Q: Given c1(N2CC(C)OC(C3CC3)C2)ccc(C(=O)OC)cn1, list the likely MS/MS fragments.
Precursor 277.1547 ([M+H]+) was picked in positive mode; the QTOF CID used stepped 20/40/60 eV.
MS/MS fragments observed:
277.1557,"100" 259.1451,"6" 221.0928,"5" 203.0821,"5" 193.0977,"59" 177.0665,"15" 165.0663,"7" 153.0663,"6" 136.0399,"9" 133.0767,"6" 121.0404,"13"
Collision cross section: 170.0
